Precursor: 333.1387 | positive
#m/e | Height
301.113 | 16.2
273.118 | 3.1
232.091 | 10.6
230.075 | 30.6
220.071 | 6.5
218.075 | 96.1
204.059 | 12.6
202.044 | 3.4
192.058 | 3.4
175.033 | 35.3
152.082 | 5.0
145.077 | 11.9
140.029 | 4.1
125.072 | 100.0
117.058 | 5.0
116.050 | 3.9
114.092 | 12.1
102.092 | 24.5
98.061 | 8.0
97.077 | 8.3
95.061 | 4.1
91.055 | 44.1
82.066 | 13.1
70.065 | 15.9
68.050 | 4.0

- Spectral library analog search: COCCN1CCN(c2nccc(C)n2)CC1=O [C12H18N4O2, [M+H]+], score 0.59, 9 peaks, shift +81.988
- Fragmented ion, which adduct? [M+H]+
- Formulas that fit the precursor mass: C16H20N4O2S (+2.2 ppm), C21H17FN2O (-3.2 ppm), C13H26F2O3S2 (+6.9 ppm); 65 CHNOPSFCl formulas within 10 ppm
- What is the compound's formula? C16H20N4O2S
- Key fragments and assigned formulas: 230.075 C12H12N3S+; 218.075 C11H12N3S+; 175.033 C9H7N2S+; 125.072 C6H9N2O+; 91.055 C7H7+
- Which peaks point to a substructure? 91.055 = benzyl/tropylium
- SMILES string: COCCN1CCN(c2nnc(Cc3ccccc3)s2)CC1=O
- Instrument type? Bruker timsTOF Pro 2
- CE: 40 eV
- CCS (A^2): 182.4
